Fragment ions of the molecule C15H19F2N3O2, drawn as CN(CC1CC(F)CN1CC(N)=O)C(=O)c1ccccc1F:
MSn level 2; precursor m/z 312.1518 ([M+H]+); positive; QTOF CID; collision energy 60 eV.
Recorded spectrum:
S (30-100%) at m/z 95.030, 123.025.
M (5-30%) at m/z 75.023 [C6H3+], 94.066, 114.072 [C6H9FN+].
W (0-5%) at m/z 74.016, 80.050 [C5H6N+], 82.066 [C5H8N+], 93.058, 102.072 [C5H9FN+], 112.057, 136.057.
CCS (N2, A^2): 166.1
